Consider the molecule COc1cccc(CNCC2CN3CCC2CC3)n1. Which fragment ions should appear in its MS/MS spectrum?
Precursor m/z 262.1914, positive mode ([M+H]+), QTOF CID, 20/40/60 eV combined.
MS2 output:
strong (>30%): 262.192 [C15H24N3O+] 124.113 [C8H14N+] 122.061 [C7H8NO+]
medium (5-30%): 151.088 [C8H11N2O+] 77.039 [C6H5+] 79.055 [C6H7+] 70.065 [C4H8N+] 81.070 [C6H9+] 94.066 [C6H8N+] 79.042 [C5H5N+]
weak (<5%): 92.050 [C6H6N+] 107.038 [C6H5NO+] 82.065 [C5H8N+]
Ion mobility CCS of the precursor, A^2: 160.5
